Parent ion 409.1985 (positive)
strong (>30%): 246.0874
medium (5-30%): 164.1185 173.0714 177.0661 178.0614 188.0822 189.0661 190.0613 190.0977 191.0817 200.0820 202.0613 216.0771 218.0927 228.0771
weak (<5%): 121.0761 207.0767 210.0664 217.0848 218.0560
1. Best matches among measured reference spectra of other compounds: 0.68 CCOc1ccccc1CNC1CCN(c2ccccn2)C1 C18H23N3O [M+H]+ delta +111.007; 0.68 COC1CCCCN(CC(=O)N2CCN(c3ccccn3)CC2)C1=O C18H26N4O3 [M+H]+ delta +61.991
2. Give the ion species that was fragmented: [M+H]+
3. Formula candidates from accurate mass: C21H24N6O3 (+0.6 ppm), C12H30ClFN6O6 (+3.1 ppm), C21H27ClF2N4 (+4.9 ppm); 54 CHNOPSFCl formulas within 5 ppm
4. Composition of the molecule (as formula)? C21H24N6O3
5. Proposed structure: Cc1oc2ncnc(N3CCOCC3)c2c1C(=O)N1CCN(c2ccccn2)CC1
6. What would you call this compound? 4-{6-METHYL-5-[4-(PYRIDIN-2-YL)PIPERAZINE-1-CARBONYL]FURO[2,3-D]PYRIMIDIN-4-YL}MORPHOLINE
7. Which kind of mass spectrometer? Orbitrap ID-X
8. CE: NCE 45%
